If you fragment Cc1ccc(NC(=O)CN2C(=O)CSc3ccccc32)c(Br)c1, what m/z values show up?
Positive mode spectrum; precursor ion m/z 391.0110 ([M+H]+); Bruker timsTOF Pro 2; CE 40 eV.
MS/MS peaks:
150.0374 100
151.0317 4
178.0305 15
178.0367 9
179.0393 5
289.9431 3
